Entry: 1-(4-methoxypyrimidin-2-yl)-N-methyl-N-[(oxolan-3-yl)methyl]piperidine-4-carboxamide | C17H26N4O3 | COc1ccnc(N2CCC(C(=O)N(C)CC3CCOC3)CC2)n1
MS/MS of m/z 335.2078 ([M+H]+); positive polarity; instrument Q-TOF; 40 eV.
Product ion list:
192.1136 | 999 / 138.0667 | 726 / 220.1087 | 584 / 164.0826 | 225 / 109.0401 | 68 / 190.0980 | 62 / 202.0981 | 50 / 191.1052 | 43 / 116.1076 | 34 / 176.0827 | 33 / 335.2089 | 33
